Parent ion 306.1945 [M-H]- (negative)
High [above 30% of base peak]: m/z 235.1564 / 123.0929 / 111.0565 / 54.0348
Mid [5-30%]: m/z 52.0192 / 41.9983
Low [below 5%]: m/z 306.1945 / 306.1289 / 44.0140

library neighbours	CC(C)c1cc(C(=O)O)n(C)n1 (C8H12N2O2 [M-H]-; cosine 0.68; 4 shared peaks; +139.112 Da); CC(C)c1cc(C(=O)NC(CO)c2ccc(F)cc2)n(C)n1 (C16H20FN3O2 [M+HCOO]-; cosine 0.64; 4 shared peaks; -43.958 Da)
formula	C15H25N5O2
fragments	235.1564 C12H19N4O-, 111.0565 C5H7N2O-, 54.0348 C3H4N-
smiles	CCNC(=O)N1CCC(NC(=O)c2cc(C(C)C)nn2C)C1
instrument	Orbitrap ID-X, MSn scans merged into one pseudo-MS2
collision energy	NCE 15/20/30/40/60 merged
